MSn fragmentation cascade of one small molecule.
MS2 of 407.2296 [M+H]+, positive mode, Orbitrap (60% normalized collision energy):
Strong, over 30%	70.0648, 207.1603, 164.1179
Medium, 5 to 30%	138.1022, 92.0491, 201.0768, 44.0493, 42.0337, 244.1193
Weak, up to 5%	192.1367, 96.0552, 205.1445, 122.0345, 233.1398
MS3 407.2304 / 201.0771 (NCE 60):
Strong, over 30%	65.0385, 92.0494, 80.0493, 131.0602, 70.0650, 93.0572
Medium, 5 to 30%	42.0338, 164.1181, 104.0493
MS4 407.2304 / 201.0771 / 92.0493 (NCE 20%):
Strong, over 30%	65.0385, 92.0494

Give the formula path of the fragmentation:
C21H27N8O+, minus C11H18N4 gives C10H9N4O+, minus C4H3N3O gives C6H6N+
Deduce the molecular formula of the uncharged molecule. C21H26N8O
What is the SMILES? CC1c2nnc(C3CCCC3)n2CCN1C(=O)Nc1ccn(Cc2ccncc2)n1
